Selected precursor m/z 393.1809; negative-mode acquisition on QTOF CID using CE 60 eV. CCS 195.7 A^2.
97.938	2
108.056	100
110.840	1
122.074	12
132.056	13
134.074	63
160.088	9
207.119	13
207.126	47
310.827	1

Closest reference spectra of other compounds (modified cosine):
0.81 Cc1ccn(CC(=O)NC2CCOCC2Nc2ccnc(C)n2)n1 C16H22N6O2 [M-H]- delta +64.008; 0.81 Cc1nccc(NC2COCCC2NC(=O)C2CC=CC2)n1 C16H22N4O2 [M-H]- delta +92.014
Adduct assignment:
[M+Cl]-
Composition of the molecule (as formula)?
C18H26N6O2
Label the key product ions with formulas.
207.126 C10H15N4O-; 160.088 C9H10N3-; 132.056 C7H6N3-; 108.056 C5H6N3-
Key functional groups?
amide; pyrazole; pyrimidine
Structure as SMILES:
Cc1nccc(NC2COCCC2NC(=O)Cc2c(C)nn(C)c2C)n1
Proposed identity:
N-[(3S,4S)-3-[(2-methylpyrimidin-4-yl)amino]oxan-4-yl]-2-(1,3,5-trimethyl-1H-pyrazol-4-yl)acetamide
